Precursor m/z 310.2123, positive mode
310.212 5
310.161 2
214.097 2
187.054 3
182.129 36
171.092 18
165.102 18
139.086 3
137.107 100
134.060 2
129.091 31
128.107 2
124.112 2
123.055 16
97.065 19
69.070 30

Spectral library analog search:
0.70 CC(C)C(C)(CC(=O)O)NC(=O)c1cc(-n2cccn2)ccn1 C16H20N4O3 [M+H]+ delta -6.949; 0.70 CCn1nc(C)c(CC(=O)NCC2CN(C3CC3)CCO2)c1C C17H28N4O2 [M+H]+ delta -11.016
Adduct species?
[M+H]+
Neutral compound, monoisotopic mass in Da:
309.2052
State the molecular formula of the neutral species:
C16H27N3O3
Putative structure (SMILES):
CCn1nc(C)c(CC(=O)NC(C)(C)CCC(=O)OC)c1C
Instrument:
Orbitrap ID-X
Energy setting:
NCE 30%
